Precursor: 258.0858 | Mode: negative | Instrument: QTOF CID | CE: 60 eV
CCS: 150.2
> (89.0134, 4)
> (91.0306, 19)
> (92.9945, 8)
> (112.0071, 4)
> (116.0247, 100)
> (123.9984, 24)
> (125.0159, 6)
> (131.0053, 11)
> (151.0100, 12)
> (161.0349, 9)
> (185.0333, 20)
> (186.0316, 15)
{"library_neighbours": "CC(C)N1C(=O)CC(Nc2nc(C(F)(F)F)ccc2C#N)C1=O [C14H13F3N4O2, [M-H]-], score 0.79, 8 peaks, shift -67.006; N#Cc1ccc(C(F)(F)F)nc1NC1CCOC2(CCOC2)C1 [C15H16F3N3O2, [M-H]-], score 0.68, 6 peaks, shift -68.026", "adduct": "[M-H]-", "neutral_mass": "259.0932", "formula": "C11H12F3N3O", "fragments": "185.0333 C8H4F3N2-, 151.0100 C7HF2N2-, 116.0247 C6H2N3-", "smiles": "CCC(CO)Nc1nc(C(F)(F)F)ccc1C#N"}
